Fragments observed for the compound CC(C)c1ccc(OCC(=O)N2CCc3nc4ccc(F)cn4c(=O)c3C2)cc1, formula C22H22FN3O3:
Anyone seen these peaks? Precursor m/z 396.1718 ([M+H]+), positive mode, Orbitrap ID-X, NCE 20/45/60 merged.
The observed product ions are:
#mz	rel. int. [%]
149.0507	30
175.0665	38
190.0772	10
191.0612	40
202.0535	6
203.0614	72
218.0723	42
396.1712	100
